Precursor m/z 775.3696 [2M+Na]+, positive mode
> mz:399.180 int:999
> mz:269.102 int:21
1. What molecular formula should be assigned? C22H24N4O2
2. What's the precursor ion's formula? C44H48N8NaO4+
3. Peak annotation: 399.180 C22H24N4NaO2+
4. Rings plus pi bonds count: 13
5. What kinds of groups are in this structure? amide; benzene ring; pyrazole
6. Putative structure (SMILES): Cc1oc(-c2cnn(C)c2)nc1C(=O)N(C1CC1)C1CCCc2ccccc21
7. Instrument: Bruker timsTOF Pro 2
8. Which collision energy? 40 eV
9. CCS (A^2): 278.3
